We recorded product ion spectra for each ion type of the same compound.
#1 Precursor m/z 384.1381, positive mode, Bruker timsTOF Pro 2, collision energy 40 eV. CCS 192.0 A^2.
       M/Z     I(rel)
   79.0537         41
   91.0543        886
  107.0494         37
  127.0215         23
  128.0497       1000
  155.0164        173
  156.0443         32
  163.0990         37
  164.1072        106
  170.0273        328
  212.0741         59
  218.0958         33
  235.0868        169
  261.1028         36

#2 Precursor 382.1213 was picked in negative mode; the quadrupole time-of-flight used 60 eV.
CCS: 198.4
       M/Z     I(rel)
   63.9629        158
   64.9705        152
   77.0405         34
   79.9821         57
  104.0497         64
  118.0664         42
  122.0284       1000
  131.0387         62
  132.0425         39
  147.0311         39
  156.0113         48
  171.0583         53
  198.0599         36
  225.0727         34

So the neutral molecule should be 383.1308 from 384.1381 as [M+H]+; 383.1286 from 382.1213 as [M-H]-.
formula	C20H21N3O3S
fragments	from the [M-H]- precursor, 131.0387 C8H5NO-; 122.0284 C3H8NO2S-; 104.0497 C7H6N-; 64.9705 HO2S-; 63.9629 O2S-
smiles	CC(C)NS(=O)(=O)c1cccc(CNC(=O)c2ccc3ccccc3n2)c1
